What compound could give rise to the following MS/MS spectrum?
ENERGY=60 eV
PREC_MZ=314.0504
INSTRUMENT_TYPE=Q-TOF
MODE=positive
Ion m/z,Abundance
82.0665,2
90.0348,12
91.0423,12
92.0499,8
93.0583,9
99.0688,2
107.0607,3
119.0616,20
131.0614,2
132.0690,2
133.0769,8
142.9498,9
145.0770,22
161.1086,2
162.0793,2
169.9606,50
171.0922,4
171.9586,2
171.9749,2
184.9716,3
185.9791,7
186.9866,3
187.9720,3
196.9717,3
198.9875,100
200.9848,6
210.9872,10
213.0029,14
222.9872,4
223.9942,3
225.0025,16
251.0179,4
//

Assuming [M+H]+, subtracting the adduct gives 314.0504 - 1.0073 = 313.0431 Da for the neutral.
The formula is C12H16BrN3O2 (+1.7 ppm, RDBE 6).
MS2 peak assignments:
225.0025 C9H10BrN2+, loss of C3H7NO2
213.0029 C8H10BrN2+, loss of C4H7NO2
210.9872 C8H8BrN2+, loss of C4H9NO2
198.9875 C7H8BrN2+, loss of C5H9NO2
169.9606 C6H5BrN+, loss of C6H12N2O2
145.0770 C9H9N2+, loss of C3H8BrNO2
119.0616 C7H7N2+, loss of C5H10BrNO2
91.0423 C6H5N+, loss of C6H12BrN2O2
90.0348 C6H4N+, loss of C6H13BrN2O2
Interpreted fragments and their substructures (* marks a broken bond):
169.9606 *c1ncc(C)cc1Br
91.0423 *c1cc(C)cnc1*
90.0348 *c1cc(C)cnc1*
We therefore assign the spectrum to Cc1cnc(N2CCCC(O)(C(N)=O)C2)c(Br)c1, a compound of formula C12H16BrN3O2.
